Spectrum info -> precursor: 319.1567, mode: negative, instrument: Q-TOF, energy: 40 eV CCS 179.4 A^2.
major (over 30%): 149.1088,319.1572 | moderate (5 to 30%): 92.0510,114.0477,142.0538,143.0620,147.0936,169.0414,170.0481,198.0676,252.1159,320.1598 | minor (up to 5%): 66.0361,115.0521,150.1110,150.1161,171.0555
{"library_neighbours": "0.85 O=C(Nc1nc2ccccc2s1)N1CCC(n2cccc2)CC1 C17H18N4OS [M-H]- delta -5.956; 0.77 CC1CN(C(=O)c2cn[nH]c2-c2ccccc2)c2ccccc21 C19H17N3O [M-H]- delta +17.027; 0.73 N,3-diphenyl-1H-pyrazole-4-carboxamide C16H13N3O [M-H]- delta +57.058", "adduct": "[M-H]-", "formula": "C19H20N4O", "rdbe": "12", "smiles": "O=C(c1c[nH]nc1-c1ccccc1)N1CCC(n2cccc2)CC1", "name": "1-(3-phenyl-1H-pyrazole-4-carbonyl)-4-(1H-pyrrol-1-yl)piperidine"}
